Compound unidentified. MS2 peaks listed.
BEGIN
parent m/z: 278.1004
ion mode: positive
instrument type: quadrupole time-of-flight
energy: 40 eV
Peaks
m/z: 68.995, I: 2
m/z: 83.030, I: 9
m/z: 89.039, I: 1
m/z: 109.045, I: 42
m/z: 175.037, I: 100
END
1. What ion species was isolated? [M+H]+
2. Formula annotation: C12H14F3NO3
3. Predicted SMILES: O=C(O)C(C)N(C)Cc1cccc(OC(F)(F)F)c1
